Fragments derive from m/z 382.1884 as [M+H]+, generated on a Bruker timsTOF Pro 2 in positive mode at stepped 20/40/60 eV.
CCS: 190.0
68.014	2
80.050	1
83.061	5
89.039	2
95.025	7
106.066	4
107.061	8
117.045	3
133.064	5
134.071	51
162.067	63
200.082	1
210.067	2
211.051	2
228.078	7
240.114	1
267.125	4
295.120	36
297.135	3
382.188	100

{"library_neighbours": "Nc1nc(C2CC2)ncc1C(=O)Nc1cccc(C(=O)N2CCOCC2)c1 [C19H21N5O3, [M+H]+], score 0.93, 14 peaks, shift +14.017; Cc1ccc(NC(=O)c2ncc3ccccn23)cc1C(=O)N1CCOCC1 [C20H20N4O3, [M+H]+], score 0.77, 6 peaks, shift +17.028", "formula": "C20H23N5O3", "fragments": "295.120 C16H15N4O2+, 267.125 C15H15N4O+, 162.067 C8H8N3O+, 134.071 C7H8N3+, 106.066 C7H8N+", "smiles": "Cc1ccc(NC(=O)c2cnc(C3CC3)nc2N)cc1C(=O)N1CCOCC1"}
